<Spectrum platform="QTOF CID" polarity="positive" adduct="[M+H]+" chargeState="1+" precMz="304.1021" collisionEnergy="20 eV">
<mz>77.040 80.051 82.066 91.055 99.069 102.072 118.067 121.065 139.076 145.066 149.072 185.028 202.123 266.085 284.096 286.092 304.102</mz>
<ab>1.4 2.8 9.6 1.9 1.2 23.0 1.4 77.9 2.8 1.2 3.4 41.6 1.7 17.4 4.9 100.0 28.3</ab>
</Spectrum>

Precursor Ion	C13H19FNO4S+
Fragments	286.092 C13H17FNO3S+; 284.096 C13H18NO4S+; 102.072 C5H9FN+; 82.066 C5H8N+
Formula	C13H18FNO4S
Rdbe	5
Smiles	C1C(F)CC(CO)N1S(=O)(=O)c1cccc(OCC)c1
